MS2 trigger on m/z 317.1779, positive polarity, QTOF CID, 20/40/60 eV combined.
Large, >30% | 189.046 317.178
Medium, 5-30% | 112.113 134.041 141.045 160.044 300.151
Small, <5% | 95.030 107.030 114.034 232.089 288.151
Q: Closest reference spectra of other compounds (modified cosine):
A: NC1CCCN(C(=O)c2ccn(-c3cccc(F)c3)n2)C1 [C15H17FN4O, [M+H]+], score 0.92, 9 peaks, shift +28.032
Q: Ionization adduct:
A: [M+H]+
Q: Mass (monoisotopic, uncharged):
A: 316.1699
Q: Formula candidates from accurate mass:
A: C17H21FN4O (+2.2 ppm), C16H26ClFN2O (-3.6 ppm), C20H20N4 (+5.8 ppm), C18H30Cl2 (-5.8 ppm), C14H25FN4OS (-8.5 ppm); 24 CHNOPSFCl formulas within 10 ppm
Q: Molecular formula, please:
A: C17H21FN4O
Q: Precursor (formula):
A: C17H22FN4O+
Q: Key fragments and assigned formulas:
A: 300.151 C17H19FN3O+, 189.046 C10H6FN2O+, 160.044 C9H5FN2+
Q: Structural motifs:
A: amide, primary amine, benzene ring, piperidine, pyrazole, aryl fluoride
Q: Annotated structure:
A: C(C)(N)C1CCCN(C(=O)c2ccn(-c3ccccc3F)n2)C1
